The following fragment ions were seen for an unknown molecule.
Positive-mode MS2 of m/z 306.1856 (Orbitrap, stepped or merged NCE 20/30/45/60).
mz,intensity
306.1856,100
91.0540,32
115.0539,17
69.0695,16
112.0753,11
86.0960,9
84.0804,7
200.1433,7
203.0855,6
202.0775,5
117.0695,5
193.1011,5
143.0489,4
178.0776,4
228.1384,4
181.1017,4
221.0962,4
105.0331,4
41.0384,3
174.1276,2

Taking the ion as [M+H]+, the neutral mass is 306.1856 - 1.0073 = 305.1783 Da.
Q: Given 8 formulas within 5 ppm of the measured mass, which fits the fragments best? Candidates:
C21H23NO +1.2 ppm, 100%
C11H21F2N7O +2.5 ppm, 73%
C18H24FNO2 -2.6 ppm, 84%
The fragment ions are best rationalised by C21H23NO (delta +1.2 ppm, RDBE 11).
Annotated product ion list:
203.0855 C16H11+, loss of C5H13NO
202.0775 C16H10+, loss of C5H14NO
200.1433 C14H18N+, loss of C7H6O
115.0539 C9H7+, loss of C12H17NO
112.0753 C6H10NO+, loss of C15H14
91.0540 C7H7+, loss of C14H17NO
86.0960 C5H12N+, loss of C16H12O
84.0804 C5H10N+, loss of C16H14O; tetrahydropyridinium (piperidine type)
69.0695 C5H9+, loss of C16H15NO
Substructures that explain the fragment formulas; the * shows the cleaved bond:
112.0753 *C(=O)N1CCCCC1
86.0960 *N1CCCCC1
84.0804 *N1CCCCC1
69.0695 *CCCCC*
The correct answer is 1-[(2,2-diphenylcyclopropyl)carbonyl]piperidine, C21H23NO, SMILES O=C(C1CC1(c1ccccc1)c1ccccc1)N1CCCCC1.
